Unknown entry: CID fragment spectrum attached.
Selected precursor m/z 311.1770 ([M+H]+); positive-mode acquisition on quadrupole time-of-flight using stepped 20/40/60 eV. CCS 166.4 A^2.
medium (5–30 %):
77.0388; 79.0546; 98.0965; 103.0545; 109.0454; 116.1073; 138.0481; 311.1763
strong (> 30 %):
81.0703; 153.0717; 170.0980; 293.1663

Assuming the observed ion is [M+H]+, M is 311.1770 - 1.0073 = 310.1697 Da.
Only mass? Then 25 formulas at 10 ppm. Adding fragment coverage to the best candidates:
C16H23FN2O3 +1.5 ppm, 100%
C10H24FN6O2P +4.8 ppm, 60%
C19H22N2O2 +5.1 ppm, 59%
C9H20F2N8O2 +6.4 ppm, 60%
C14H22F4N2O +9.3 ppm, 53%
Formula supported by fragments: C16H23FN2O3, +1.5 ppm, RDBE 6.
Fragment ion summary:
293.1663 C16H22FN2O2+, loss of water (H2O)
170.0980 C9H13FNO+, loss of C7H11NO2
153.0717 C9H10FO+, loss of C7H14N2O2
138.0481 C8H7FO+, loss of C8H17N2O2
116.1073 C6H14NO+, loss of C10H10FNO2
98.0965 C6H12N+, loss of C10H12FNO3
81.0703 C6H9+, loss of C10H15FN2O3
Annotation: COc1cc(CCNC(=O)NCC2CCC(O)C2)ccc1F, C16H23FN2O3
